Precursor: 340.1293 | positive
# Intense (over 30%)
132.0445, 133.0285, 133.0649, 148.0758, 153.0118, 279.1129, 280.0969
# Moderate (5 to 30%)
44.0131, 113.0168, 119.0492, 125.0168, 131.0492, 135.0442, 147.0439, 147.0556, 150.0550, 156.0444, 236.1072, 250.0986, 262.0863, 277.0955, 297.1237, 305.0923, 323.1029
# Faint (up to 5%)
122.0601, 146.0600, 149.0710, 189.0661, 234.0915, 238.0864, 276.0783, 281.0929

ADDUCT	[M+H]+
CANDIDATE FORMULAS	C8H21ClF3N7S (+0.1 ppm), C18H17N3O4 (+0.3 ppm), C15H18FN3O5 (-3.0 ppm); 32 CHNOPSFCl formulas within 5 ppm
FORMULA	C18H17N3O4
SMILES	COc1ccc(C(CC2OC(=O)c3ccccc32)=NNC(N)=O)cc1
INSTRUMENT	Orbitrap ID-X
COLLISION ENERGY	30% (normalized)
